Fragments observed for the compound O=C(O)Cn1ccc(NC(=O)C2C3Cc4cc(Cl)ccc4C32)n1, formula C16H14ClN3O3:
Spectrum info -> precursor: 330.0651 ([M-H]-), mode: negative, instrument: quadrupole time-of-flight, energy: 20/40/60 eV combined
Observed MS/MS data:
127.055, 11 C10H7- / 161.017, 8 C10H6Cl- / 163.032, 100 C10H8Cl- / 189.011, 9 C11H6ClO- / 206.038, 18 C11H9ClNO- / 284.059, 14 C15H11ClN3O- / 286.075, 56 C15H13ClN3O- / 330.065, 94 C16H13ClN3O3-
CCS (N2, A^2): 176.4
